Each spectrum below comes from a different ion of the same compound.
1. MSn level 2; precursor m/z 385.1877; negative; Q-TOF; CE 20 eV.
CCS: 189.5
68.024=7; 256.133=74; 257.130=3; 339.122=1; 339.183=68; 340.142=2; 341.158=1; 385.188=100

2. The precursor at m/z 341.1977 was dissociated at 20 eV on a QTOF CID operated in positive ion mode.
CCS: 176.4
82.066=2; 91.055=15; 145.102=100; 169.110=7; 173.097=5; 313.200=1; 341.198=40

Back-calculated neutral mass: 340.1895 from 385.1877 as [M+HCOO]-; 340.1904 from 341.1977 as [M+H]+.
formula	C19H24N4O2
fragments	from the [M+H]+ precursor, 173.097 C12H13O+; 169.110 C7H13N4O+; 145.102 C11H13+; 91.055 C7H7+
smiles	O=C(N1CCC(O)(Cn2ccnn2)C1)C1(Cc2ccccc2)CCC1
